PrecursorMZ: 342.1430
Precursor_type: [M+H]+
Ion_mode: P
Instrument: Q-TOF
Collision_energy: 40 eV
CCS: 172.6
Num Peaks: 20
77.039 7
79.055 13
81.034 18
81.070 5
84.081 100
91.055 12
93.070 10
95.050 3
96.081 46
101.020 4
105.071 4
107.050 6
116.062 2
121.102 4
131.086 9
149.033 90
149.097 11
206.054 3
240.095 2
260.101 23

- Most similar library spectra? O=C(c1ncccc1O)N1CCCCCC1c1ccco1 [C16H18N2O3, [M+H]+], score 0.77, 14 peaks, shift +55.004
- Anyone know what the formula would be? C16H18F3N3O2
- 2D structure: O=C(Cn1ccc(C(F)(F)F)n1)N1CCCCCC1c1ccco1
- Annotated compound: 1-[2-(furan-2-yl)azepan-1-yl]-2-[3-(trifluoromethyl)-1H-pyrazol-1-yl]ethan-1-one
